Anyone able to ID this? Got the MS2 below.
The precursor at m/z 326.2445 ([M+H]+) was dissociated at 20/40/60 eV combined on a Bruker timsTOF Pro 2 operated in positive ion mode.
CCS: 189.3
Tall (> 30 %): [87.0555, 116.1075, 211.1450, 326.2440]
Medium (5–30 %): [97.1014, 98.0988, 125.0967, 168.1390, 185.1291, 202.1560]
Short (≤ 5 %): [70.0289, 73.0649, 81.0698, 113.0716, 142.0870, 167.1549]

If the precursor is [M+H]+, then M = 326.2445 - 1.0073 = 325.2372 Da.
Formula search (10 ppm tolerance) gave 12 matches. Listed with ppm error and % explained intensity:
C10H31N9OS 0.0 ppm, 60%
C17H31N3O3 +2.1 ppm, 98%
C11H32N7O2P +5.3 ppm, 62%
C10H28FN9O2 +6.8 ppm, 79%
On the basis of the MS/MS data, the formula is C17H31N3O3 (+2.1 ppm; 4 rings and double bonds).
Breaking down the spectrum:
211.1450 C11H19N2O2+, loss of C6H13NO
202.1560 C9H20N3O2+, loss of C8H12O
185.1291 C9H17N2O2+, loss of C8H15NO
168.1390 C10H18NO+, loss of C7H14N2O2
167.1549 C10H19N2+, loss of C7H13NO3
125.0967 C8H13O+, loss of C9H19N3O2
116.1075 C6H14NO+, loss of C11H18N2O2
97.1014 C7H13+, loss of C10H19N3O3
87.0555 C3H7N2O+, loss of C14H25NO2
Rough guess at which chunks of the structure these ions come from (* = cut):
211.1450 *C(=O)NCCNC(=O)CC1CCCCC1
202.1560 *NCCNC(=O)N1CCOC(C)(C)C1
185.1291 *CCNC(=O)N1CCOC(C)(C)C1
168.1390 *CCNC(=O)CC1CCCCC1
Spectrum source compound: CC1(C)CN(C(=O)NCCNC(=O)CC2CCCCC2)CCO1, C17H31N3O3.
